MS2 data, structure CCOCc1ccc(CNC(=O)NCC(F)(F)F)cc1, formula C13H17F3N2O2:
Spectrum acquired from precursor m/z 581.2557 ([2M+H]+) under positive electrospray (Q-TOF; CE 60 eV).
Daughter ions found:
ABUNDANT: 91.054 [C7H7+],100.037 [C2H5F3N+],105.070 [C8H9+],118.066,120.081 [C8H10N+],146.060 [C9H8NO+],149.095 [C10H13O+],245.090 [C11H12F3N2O+]
LESS ABUNDANT: 79.056,93.070 [C7H9+],105.066,121.065 [C8H9O+]
LOW ABUNDANCE: 77.037 [C6H5+],119.062 [C4H8FN2O+]
CCS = 223.1
